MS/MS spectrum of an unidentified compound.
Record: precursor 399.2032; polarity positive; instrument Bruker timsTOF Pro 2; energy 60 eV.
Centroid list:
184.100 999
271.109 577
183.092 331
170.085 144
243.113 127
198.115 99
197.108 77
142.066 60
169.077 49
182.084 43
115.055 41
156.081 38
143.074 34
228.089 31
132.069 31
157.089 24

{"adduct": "[M+H]+", "neutral_mass": "398.1954", "precursor_ion": "C21H27N4O4+", "fragments": "271.109 C15H15N2O3+; 243.113 C14H15N2O2+; 198.115 C13H14N2+; 197.108 C13H13N2+; 184.100 C12H12N2+; 183.092 C12H11N2+; 170.085 C11H10N2+; 142.066 C10H8N+", "formula": "C21H26N4O4", "rdbe": "11", "groups": "carboxylic acid; amide; benzene ring; pyrrolidine; pyrazole", "smiles": "CNC(=O)C1CCCN1C(=O)c1ccc(-n2nc(C)c(CCC(=O)O)c2C)cc1", "name": "3-(3,5-dimethyl-1-{4-[2-(methylcarbamoyl)pyrrolidine-1-carbonyl]phenyl}-1H-pyrazol-4-yl)propanoic acid"}
